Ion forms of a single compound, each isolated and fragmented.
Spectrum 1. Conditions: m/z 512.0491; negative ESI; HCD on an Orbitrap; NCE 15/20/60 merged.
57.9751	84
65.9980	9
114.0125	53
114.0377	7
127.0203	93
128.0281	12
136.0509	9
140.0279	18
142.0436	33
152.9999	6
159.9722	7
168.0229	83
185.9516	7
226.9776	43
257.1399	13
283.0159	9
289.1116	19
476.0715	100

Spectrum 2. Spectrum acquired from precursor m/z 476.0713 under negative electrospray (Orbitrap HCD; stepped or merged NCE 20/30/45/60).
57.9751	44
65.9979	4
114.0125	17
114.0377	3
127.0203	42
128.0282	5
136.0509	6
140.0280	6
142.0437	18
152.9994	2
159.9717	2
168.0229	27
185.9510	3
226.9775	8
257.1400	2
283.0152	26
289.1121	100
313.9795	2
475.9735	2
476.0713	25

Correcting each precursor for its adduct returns 477.0797 from 512.0491 as [M+Cl]-, 477.0786 from 476.0713 as [M-H]-.
FORMULA: C21H21Cl2N5O2S
FRAGMENTS: from the [M-H]- precursor, 289.1121 C14H17N4OS-, 283.0152 C11H9Cl2N4O-, 168.0229 C8H7ClNO-, 142.0437 C5H8N3S-, 57.9751 CNS-
SMILES: CC(NC(=O)CSc1nnc(CC(=O)Nc2ccc(Cl)c(Cl)c2)n1C)c1ccccc1
